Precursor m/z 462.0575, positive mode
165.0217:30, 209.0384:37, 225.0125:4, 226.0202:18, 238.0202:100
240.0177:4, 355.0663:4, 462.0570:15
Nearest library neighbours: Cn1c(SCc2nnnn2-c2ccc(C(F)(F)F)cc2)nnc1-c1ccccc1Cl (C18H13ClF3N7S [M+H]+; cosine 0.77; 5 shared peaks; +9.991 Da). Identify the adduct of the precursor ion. [M+H]+. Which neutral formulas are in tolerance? C20H19ClF3NO2S2 (+1.0 ppm), C18H16ClN7O2S2 (+1.5 ppm), C16H15ClF6N3O2P (+1.7 ppm), C13H19NO15S (+5.8 ppm), C23H7F4N5O2 (-7.3 ppm); 378 CHNOPSFCl formulas within 10 ppm. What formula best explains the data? C18H16ClN7O2S2. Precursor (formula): C18H17ClN7O2S2+. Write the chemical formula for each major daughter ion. 238.0202 C10H9ClN3S+; 226.0202 C9H9ClN3S+. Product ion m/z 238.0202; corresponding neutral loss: C8H8N4O2S. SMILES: Cn1c(SCc2nnnn2-c2ccc(S(C)(=O)=O)cc2)nnc1-c1ccccc1Cl. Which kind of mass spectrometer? Bruker timsTOF Pro 2. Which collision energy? 20 eV. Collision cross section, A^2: 196.1.
